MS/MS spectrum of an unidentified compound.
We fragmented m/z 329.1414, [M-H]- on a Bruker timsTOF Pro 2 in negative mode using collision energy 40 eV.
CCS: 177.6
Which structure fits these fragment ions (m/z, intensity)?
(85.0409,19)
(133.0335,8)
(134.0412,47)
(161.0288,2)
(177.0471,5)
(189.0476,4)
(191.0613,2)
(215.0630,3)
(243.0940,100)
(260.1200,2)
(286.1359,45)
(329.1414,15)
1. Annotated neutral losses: CHNO (isocyanic acid) to 286.1359
2. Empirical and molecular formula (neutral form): C17H19FN4O2
3. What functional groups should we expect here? amide; urea; benzene ring; indole; piperidine; aryl fluoride
4. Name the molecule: 1-[1-(4-fluoro-1H-indole-2-carbonyl)piperidin-3-yl]imidazolidin-2-one
5. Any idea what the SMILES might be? O=C(c1cc2c(F)cccc2[nH]1)N1CCCC(N2CCNC2=O)C1
